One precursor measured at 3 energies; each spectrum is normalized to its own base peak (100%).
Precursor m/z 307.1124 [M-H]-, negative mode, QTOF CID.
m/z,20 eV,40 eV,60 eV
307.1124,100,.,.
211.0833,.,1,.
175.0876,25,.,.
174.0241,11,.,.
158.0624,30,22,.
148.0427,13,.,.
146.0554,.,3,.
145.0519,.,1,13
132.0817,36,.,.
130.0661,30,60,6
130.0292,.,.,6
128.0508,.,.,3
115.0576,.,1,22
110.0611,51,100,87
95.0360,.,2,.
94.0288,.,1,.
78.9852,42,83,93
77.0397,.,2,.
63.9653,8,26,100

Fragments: 175.0876 C10H11N2O-; 174.0241 C6H8NO3S-; 158.0624 C10H8NO-; 148.0427 C5H10NO2S-; 145.0519 C9H7NO-; 132.0817 C9H10N-; 130.0661 C9H8N-; 110.0611 C6H8NO-
Formula: C15H20N2O3S
Smiles: CC1CS(=O)(=O)CC1NC(=O)NC1CC1c1ccccc1
